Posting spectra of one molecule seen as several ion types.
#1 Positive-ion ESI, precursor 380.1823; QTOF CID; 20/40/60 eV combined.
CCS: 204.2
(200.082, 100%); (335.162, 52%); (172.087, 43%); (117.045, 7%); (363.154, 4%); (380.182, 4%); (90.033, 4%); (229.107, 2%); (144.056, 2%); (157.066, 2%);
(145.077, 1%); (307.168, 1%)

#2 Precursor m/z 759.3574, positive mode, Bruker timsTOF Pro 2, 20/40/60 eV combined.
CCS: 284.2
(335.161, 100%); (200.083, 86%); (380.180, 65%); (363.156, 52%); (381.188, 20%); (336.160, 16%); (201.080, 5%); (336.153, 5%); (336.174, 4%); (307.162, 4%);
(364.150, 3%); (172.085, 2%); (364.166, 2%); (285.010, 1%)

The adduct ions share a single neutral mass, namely 379.1750 from 380.1823 as [M+H]+, 379.1751 from 759.3574 as [2M+H]+.
Formula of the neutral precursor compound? C19H21N7O2. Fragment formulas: from the [M+H]+ precursor, 363.154 C19H19N6O2+; 335.162 C18H19N6O+; 200.082 C11H10N3O+; 172.087 C10H10N3+; 117.045 C7H5N2+. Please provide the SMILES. CCc1nc(-c2ccc(C(=O)N3CCc4c(cnn4C)C3C(N)=O)cc2)n[nH]1. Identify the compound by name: 5-[4-(5-ethyl-1H-1,2,4-triazol-3-yl)benzoyl]-1-methyl-1H,4H,5H,6H,7H-pyrazolo[4,3-c]pyridine-4-carboxamide.
